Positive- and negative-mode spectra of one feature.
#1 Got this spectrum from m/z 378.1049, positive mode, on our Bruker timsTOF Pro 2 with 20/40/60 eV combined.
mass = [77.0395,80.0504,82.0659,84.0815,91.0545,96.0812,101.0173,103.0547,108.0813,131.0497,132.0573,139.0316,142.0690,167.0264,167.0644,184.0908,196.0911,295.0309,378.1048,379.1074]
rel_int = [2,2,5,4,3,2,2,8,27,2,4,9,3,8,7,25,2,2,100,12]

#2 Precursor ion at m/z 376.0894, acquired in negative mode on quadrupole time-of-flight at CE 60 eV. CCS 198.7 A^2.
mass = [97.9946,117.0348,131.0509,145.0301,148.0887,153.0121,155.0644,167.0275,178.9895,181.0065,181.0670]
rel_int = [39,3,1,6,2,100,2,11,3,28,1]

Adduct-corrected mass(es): 377.0976 from 378.1049 as [M+H]+; 377.0967 from 376.0894 as [M-H]-.
So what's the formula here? C18H20ClN3O2S. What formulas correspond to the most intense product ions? from the [M+H]+ precursor, 184.0908 C8H14N3S+, 167.0644 C8H11N2S+, 167.0264 C9H8ClO+, 139.0316 C8H8Cl+, 103.0547 C8H7+. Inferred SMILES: O=C(Nc1ncc(C2CCNCC2)s1)C1COc2ccc(Cl)cc2C1. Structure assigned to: 6-chloro-N-[5-(piperidin-4-yl)-1,3-thiazol-2-yl]-3,4-dihydro-2H-1-benzopyran-3-carboxamide.
